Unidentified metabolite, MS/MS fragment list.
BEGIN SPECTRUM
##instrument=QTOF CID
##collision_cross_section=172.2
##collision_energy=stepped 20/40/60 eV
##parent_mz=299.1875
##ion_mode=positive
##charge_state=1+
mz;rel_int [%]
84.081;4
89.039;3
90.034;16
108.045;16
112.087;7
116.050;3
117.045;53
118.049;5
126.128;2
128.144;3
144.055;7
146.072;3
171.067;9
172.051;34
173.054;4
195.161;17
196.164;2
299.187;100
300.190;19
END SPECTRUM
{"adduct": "[M+H]+", "formula": "C17H22N4O", "rdbe": "9", "groups": "amide; aniline nitrogen; benzene ring", "smiles": "C(C)C1CCCCCN1C(=O)c1nnc2ccccc2c1N"}
